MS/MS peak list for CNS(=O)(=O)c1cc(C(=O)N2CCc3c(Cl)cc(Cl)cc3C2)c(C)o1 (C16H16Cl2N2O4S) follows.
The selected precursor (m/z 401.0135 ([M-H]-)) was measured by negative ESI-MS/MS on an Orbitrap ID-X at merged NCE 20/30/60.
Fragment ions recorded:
93.9964 100 "CH4NO2S-" / 64.9697 30 "HO2S-" / 401.0138 27 "C16H15Cl2N2O4S-"
63.9619 21 "O2S-" / 306.0094 14 "C15H10Cl2NO2-" / 83.0133 3
308.0250 3 "C15H12Cl2NO2-" / 266.0139 3 "C13H10Cl2NO-"
